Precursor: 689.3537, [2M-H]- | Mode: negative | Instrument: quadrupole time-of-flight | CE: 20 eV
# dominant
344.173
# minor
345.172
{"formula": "C17H23N5O3"}
